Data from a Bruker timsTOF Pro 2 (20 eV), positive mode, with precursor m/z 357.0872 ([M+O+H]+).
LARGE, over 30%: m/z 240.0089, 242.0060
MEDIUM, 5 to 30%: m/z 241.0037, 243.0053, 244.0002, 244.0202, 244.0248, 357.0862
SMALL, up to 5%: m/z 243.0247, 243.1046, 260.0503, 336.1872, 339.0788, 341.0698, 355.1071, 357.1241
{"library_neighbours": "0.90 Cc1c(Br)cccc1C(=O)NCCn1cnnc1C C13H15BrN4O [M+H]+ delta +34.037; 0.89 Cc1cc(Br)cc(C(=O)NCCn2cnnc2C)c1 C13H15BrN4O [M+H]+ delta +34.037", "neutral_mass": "340.0858", "candidate_formulas": "C14H12N8OS (-1.4 ppm), C15H18Cl2N4O (-2.2 ppm), C18H16ClF3O (+2.4 ppm); 99 CHNOPSFCl formulas within 10 ppm", "formula": "C15H18Cl2N4O", "smiles": "Clc1cc2ncc(NCCN3CCCOCC3)nc2cc1Cl"}
